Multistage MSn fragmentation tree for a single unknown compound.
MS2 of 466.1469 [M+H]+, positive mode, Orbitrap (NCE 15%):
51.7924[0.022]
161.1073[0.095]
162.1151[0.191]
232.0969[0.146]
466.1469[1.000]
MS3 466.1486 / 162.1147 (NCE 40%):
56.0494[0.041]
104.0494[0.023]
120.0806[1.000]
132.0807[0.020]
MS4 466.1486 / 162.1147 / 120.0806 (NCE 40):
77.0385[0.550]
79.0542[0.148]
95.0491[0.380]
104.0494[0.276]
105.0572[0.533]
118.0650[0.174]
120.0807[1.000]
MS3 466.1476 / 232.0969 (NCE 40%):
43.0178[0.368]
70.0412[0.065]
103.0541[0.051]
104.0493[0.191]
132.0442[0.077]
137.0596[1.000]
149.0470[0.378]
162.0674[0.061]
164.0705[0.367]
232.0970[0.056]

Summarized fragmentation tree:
C21H28N3O5S2+, minus C11H14NO5S2 gives C10H14N2+, minus C2H4N gives C8H10N+
formula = C21H27N3O5S2
smiles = COc1ccc(N2CCCCS2(=O)=O)cc1S(=O)(=O)N1CCN(c2ccccc2)CC1
